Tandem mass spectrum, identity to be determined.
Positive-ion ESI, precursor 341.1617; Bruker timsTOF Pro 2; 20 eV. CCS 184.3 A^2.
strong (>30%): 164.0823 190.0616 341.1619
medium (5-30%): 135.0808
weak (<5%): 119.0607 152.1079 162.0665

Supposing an [M+H]+ ion, M works out to 341.1617 - 1.0073 = 340.1544 Da.
Elemental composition C18H20N4O3 (+2.6 ppm, RDBE 11), picked from 48 formulas within 10 ppm.
Sub-formulas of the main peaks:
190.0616 C9H8N3O2+, loss of C9H13NO
164.0823 C8H10N3O+, loss of C10H11NO2
135.0808 C9H11O+, loss of C9H10N4O2
The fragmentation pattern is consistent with CCOc1cccc(CNC(=O)Nc2cc(-c3ccco3)nn2C)c1, formula C18H20N4O3.
